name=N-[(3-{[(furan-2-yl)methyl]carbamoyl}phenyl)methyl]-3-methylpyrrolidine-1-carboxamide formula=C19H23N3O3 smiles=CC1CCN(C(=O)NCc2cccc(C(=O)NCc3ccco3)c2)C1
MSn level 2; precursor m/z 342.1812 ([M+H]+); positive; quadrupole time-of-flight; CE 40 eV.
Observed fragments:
**Strong (over 30%)** 81.0337 [C5H5O+]; 86.0967 [C5H12N+]; 160.0399 [C9H6NO2+]
**Medium (5 to 30%)** 84.0810 [C5H10N+]; 112.0764 [C6H10NO+]; 119.0501 [C8H7O+]; 245.1289 [C14H17N2O2+]
**Weak (up to 5%)** 69.0701 [C5H9+]
Ion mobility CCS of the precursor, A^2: 191.4
